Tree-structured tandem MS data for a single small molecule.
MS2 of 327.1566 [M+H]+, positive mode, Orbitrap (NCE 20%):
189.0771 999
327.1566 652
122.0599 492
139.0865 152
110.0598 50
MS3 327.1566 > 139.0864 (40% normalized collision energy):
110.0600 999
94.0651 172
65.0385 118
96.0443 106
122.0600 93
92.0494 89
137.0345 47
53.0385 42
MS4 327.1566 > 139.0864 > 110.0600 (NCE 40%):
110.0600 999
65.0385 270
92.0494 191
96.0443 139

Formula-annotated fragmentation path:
C16H19N6O2+ -(C9H8N4O)-> C7H11N2O+ -(CH3N)-> C6H8NO+
1. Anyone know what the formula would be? C16H18N6O2
2. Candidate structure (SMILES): COc1ncccc1CNC(=O)Nc1cnc2c(c1)c(C)nn2C
